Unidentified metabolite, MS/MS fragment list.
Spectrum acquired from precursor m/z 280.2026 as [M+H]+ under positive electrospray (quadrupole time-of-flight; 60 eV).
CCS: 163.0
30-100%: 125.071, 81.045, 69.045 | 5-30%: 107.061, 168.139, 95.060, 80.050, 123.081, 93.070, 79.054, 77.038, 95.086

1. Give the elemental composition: C15H25N3O2
2. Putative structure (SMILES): c1cnn(CC(O)CN2CCCC3(CCOCC3)C2)c1
